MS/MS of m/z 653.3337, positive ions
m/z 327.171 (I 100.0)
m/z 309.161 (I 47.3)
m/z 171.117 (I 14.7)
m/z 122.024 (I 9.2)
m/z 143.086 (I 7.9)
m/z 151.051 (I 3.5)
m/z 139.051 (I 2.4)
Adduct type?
[2M+H]+
Predicted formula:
C19H22N2O3
Functional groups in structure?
amide; alcohol; benzene ring; pyridine; piperidine
In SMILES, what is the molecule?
Cc1cccc(CC2(O)CCN(C(=O)c3cc[nH]c(=O)c3)CC2)c1
Which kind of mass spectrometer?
Bruker timsTOF Pro 2
CE:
stepped 20/40/60 eV
Collision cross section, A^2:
263.9
